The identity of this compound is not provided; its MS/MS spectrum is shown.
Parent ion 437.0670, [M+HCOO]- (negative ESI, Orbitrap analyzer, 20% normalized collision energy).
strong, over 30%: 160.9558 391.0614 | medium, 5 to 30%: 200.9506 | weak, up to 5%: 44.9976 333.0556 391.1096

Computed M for [M+HCOO]-: 437.0670 - 44.9982 = 392.0688
Neutral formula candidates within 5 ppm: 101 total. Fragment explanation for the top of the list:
C12H19F3N2O5S2 +0.1 ppm, 99%
C14H17FN2O8S -0.4 ppm, 99%
C13H23F2O5PS2 -1.2 ppm, 99%
C19H18Cl2N2O3 -1.7 ppm, 99%
Tied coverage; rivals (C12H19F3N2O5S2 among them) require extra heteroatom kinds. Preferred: C19H18Cl2N2O3, -1.7 ppm, RDBE 11.
Fragment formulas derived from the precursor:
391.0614 C19H17Cl2N2O3-, loss of formic acid from the adduct (CH2O2)
333.0556 C17H15Cl2N2O-, loss of C3H4O4
200.9506 C8H3Cl2O2-, loss of C12H16N2O3
160.9558 C6H3Cl2O-, loss of C14H16N2O4
Fragmentation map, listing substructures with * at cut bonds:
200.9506 *C(=O)COc1ccc(Cl)cc1Cl
160.9558 *Oc1ccc(Cl)cc1Cl
We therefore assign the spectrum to O=C(COc1ccc(Cl)cc1Cl)Nc1cccc(N2CCCCC2=O)c1, a compound of formula C19H18Cl2N2O3.
